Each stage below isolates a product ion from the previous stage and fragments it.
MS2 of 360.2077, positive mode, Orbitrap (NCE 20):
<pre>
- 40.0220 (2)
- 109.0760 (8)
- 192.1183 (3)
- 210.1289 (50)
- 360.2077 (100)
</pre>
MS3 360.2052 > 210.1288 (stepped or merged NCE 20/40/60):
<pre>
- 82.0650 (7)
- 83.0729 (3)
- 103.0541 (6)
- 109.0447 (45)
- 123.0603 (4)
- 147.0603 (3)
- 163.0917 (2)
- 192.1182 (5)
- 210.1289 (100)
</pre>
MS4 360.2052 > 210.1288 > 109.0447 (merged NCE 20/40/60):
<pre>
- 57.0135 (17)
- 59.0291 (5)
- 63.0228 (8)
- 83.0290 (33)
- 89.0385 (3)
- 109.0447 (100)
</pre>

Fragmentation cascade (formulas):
C20H27FN3O2+ -(C8H10N2O)-> C12H17FNO+ -(C5H11NO)-> C7H6F+
{"adduct": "[M+H]+", "formula": "C20H26FN3O2", "smiles": "Cc1n[nH]c(C)c1CCC(=O)N1CCC(CO)(Cc2ccc(F)cc2)C1"}
